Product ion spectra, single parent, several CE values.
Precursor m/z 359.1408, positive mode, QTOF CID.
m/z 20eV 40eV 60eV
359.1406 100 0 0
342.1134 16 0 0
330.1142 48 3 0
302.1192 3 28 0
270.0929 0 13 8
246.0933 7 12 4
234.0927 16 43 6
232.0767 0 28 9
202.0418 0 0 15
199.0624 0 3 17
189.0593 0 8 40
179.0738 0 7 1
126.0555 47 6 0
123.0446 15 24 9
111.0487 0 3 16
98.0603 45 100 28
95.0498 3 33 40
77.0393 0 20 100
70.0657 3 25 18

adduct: [M+H]+
formula: C19H19FN2O4
smiles: COc1ccccc1Oc1ccc(NC(=O)C2CCC(=O)NC2)cc1F
